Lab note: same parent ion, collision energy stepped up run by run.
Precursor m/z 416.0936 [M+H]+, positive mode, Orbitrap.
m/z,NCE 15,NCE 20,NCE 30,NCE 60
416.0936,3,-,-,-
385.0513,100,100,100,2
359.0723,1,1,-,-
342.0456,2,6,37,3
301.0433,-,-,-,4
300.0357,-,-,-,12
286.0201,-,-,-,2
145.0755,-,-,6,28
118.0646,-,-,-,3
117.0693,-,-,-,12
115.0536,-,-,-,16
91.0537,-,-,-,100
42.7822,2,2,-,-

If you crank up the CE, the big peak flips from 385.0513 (C18H14ClN4O2S+) to 91.0537 (C7H7+).
fragments	385.0513 C18H14ClN4O2S+, 342.0456 C17H13ClN3OS+, 300.0357 C15H11ClN3S+, 91.0537 C7H7+
formula	C19H18ClN5O2S
smiles	CNC(=O)NC(=O)CSc1nnc(Cc2ccccc2)n1-c1ccc(Cl)cc1
